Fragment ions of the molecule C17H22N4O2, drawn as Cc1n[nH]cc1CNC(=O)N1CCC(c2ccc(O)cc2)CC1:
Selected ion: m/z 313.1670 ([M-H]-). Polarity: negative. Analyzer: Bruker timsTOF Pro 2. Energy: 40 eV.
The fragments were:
119.052:27 = C8H7O-
132.058:42
176.108:999 = C11H14NO-
219.114:142 = C12H15N2O2-
270.161:54
